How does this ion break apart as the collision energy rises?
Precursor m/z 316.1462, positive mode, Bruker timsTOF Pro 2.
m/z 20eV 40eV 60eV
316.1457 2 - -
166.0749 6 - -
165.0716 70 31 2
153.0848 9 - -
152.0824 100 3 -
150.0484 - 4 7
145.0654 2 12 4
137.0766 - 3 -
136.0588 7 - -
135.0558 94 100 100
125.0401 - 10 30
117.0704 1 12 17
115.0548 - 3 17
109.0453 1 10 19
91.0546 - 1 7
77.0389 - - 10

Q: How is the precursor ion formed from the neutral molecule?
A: [M+H]+
Q: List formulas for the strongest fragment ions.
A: 165.0716 C10H10FO+; 135.0558 C7H7N2O+; 125.0401 C7H6FO+; 117.0704 C9H9+; 115.0548 C9H7+; 109.0453 C7H6F+; 77.0389 C6H5+
Q: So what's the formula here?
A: C17H18FN3O2
Q: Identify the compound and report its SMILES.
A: O=C(NC1CCCOc2c(F)cccc21)c1cc2n(n1)CCC2
